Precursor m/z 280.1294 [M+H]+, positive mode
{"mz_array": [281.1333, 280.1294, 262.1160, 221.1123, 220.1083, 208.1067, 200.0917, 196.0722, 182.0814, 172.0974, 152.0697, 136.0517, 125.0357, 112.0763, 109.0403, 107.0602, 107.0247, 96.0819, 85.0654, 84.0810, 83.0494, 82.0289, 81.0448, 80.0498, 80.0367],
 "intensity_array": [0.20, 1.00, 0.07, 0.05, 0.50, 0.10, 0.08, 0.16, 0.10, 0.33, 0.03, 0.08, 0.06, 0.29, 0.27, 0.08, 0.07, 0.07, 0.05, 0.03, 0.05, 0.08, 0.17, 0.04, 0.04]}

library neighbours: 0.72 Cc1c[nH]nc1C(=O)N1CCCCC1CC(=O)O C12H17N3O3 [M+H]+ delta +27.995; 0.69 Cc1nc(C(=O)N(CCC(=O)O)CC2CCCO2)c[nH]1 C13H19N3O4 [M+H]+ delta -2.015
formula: C13H17N3O4
groups: carboxylic acid, amide
smiles: O=C(O)CCN(CC1CCCO1)C(=O)c1ccnnc1
name: 3-{N-[(oxolan-2-yl)methyl]-1-(pyridazin-4-yl)formamido}propanoic acid
instrument: Bruker timsTOF Pro 2
collision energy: stepped 20/40/60 eV
ccs: 163.8
